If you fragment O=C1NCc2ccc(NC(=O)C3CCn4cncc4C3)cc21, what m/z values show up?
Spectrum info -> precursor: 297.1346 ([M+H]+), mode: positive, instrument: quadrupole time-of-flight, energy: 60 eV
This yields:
77.039	409	C6H5+
81.045	465	C4H5N2+
89.039	108	C7H5+
92.050	87	C6H6N+
93.057	57	C6H7N+
94.065	489	C6H8N+
95.061	44	C5H7N2+
104.049	249	C7H6N+
106.053	122	C6H6N2+
106.066	112	C7H8N+
119.061	210	C7H7N2+
121.076	999	C7H9N2+
131.061	41	C8H7N2+
132.045	96	C8H6NO+
147.055	88	C8H7N2O+
149.072	34	C8H9N2O+
Ion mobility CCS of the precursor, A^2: 178.7
